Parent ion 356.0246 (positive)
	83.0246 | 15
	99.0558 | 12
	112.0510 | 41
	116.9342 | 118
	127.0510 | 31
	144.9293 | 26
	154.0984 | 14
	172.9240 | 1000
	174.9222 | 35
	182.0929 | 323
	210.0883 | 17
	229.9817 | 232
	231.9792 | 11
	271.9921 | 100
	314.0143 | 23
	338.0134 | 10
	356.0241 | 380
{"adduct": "[M+H]+", "neutral_mass": "355.0168", "formula": "C13H14BrN3O4", "precursor_ion": "C13H15BrN3O4+", "smiles": "Cc1nnc(C2CN(C(=O)c3ccc(Br)o3)CC(C)O2)o1", "name": "(2R,6R)-4-(5-bromofuran-2-carbonyl)-2-methyl-6-(5-methyl-1,3,4-oxadiazol-2-yl)morpholine", "instrument": "Bruker timsTOF Pro 2", "collision_energy": "stepped 20/40/60 eV", "ccs": "168.2"}
